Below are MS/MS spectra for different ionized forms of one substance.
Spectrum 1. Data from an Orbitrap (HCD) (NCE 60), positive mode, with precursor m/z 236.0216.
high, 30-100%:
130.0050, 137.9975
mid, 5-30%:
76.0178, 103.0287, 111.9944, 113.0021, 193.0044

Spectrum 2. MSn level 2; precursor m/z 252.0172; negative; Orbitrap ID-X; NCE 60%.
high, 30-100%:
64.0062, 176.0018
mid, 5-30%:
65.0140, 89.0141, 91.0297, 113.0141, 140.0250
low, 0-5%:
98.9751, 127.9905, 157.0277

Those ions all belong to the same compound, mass 253.0249 from 236.0216 as [M+H-H2O]+, 253.0245 from 252.0172 as [M-H]-.
Candidate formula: C10H8ClN3O3. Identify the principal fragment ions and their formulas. from the [M-H]- precursor, 176.0018 C8H3ClN3-; 140.0250 C8H2N3-; 65.0140 C3HN2-; 64.0062 C3N2-. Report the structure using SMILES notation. COc1cc(C(=O)O)n(-c2ncccc2Cl)n1. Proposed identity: 1-(3-chloropyridin-2-yl)-3-methoxy-1H-pyrazole-5-carboxylic acid.
